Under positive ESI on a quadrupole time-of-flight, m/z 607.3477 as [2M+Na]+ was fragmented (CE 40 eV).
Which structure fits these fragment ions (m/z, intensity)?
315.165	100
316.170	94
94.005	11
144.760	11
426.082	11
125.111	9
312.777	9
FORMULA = C16H24N2O3
PRECURSOR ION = C32H48N4NaO6+
RDBE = 6
